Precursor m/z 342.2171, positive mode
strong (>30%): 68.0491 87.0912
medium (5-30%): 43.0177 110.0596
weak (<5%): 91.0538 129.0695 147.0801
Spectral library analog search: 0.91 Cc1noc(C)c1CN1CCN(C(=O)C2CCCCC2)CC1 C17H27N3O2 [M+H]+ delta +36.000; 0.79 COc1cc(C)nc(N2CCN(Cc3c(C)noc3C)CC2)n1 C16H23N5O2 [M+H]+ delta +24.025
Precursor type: [M+H]+
How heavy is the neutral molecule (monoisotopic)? 341.2103
Which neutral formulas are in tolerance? C10H25F2N9O2 (-0.3 ppm), C15H28ClN7 (+1.0 ppm), C20H27N3O2 (-1.5 ppm), C11H29FN7O2P (-1.8 ppm), C13H24FN9O (+3.0 ppm); 15 CHNOPSFCl formulas within 5 ppm
What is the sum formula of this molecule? C20H27N3O2
Enter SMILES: Cc1noc(C)c1CN1CCN(C(=O)CCCc2ccccc2)CC1
Instrument: Orbitrap ID-X
CE: NCE 60
